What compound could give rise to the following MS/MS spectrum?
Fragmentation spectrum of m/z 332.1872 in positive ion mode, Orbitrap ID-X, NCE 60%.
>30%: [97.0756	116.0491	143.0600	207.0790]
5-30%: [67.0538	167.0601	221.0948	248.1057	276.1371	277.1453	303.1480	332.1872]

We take [M+H]+, so the intact neutral weighs 332.1872 - 1.0073 = 331.1799 Da.
14 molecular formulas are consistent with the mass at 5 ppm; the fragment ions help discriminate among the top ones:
C20H21N5 +0.7 ppm, 100%
C12H25N7O2S +2.7 ppm, 74%
C17H22FN5O -2.8 ppm, 78%
C19H26ClN3 -4.8 ppm, 68%
Chosen: C20H21N5. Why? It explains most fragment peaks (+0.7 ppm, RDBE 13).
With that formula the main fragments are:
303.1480 C18H17N5+, loss of C2H5
221.0948 C14H11N3+, loss of C6H11N2
207.0790 C13H9N3+, loss of C7H13N2
143.0600 C9H7N2+, loss of C11H15N3
97.0756 C5H9N2+, loss of C15H13N3
Product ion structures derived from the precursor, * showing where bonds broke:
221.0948 *CCc1cc(*)n2ncc(-c3ccccc3)c2n1
207.0790 *Cc1cc(*)n2ncc(-c3ccccc3)c2n1
97.0756 *n1ccnc1CC
Record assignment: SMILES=CCCc1cc(-n2ccnc2CC)n2ncc(-c3ccccc3)c2n1; formula=C20H21N5
